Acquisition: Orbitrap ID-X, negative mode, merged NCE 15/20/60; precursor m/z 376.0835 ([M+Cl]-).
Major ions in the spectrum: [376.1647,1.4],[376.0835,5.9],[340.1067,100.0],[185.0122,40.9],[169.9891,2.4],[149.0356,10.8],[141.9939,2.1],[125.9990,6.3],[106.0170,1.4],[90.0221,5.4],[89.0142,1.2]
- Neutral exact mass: 341.1142
- Best-matching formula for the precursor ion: C15H20Cl2N3O4-
- What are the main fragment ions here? 340.1067 C15H19ClN3O4-, 185.0122 C7H6ClN2O2-, 149.0356 C7H5N2O2-
- Fragment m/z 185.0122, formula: C7H6ClN2O2-
- What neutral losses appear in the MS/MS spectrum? ClH (hydrogen chloride) to 340.1067
- Which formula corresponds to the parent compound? C15H20ClN3O4
- Rings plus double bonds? 7
- What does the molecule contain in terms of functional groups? ester; methoxy; urea; pyridine; aryl chloride
- Putative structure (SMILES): COC(=O)c1ncc(NC(=O)NCC2CCCC(C)O2)cc1Cl
